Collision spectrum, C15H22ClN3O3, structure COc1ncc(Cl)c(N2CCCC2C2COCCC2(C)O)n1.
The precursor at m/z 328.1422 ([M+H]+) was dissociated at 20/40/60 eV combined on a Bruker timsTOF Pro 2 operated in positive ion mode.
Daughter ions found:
mz,intensity
79.055,4
81.071,3
143.001,16
160.027,16
172.028,29
212.059,9
230.070,7
328.143,100
CCS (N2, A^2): 169.9
